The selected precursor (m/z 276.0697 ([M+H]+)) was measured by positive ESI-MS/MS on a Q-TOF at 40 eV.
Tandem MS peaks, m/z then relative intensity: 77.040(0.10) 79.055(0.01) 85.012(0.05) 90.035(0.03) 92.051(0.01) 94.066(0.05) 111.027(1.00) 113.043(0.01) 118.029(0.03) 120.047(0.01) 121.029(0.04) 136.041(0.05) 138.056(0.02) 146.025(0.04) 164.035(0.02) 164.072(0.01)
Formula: C14H13NO3S
Smiles: CC(C(=O)Nc1cccc(C(=O)O)c1)c1ccsc1
Name: 3-[2-(thiophen-3-yl)propanamido]benzoic acid
